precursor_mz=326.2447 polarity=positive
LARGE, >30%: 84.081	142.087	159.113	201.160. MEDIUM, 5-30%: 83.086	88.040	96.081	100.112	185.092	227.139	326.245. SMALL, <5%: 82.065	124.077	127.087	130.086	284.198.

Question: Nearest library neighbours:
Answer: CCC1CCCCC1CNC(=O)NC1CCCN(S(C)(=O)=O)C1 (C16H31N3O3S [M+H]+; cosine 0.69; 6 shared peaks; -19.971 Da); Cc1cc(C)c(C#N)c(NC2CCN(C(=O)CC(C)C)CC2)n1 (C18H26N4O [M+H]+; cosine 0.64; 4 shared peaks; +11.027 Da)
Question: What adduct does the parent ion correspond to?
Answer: [M+H]+
Question: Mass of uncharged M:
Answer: 325.2365
Question: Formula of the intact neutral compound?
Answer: C17H31N3O3
Question: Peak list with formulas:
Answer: 201.160 C10H21N2O2+, 159.113 C7H15N2O2+, 142.087 C7H12NO2+, 100.112 C6H14N+, 84.081 C5H10N+
Question: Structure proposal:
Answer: CC(C)OCC(=O)N1CCC(NC(=O)NC2CCCCC2)CC1
Question: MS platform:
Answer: Bruker timsTOF Pro 2
Question: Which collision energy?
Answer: stepped 20/40/60 eV
Question: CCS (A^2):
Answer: 184.2
